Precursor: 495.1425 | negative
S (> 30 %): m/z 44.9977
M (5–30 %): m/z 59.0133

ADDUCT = [M+HCOO]-
CANDIDATE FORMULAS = C23H27ClO7 (-0.5 ppm), C18H24ClN8O2P (-1.2 ppm), C24H22N2O7 (+3.5 ppm); 135 CHNOPSFCl formulas within 5 ppm
FORMULA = C23H27ClO7
PRECURSOR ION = C24H28ClO9-
FRAGMENTS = 59.0133 C2H3O2-
RDBE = 10
SMILES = OCC1OC(c2ccc(Cl)c(Cc3ccc(OC4CCOC4)cc3)c2)C(O)C(O)C1O
NAME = Empagliflozin
INSTRUMENT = Orbitrap ID-X
COLLISION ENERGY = 60% (normalized)
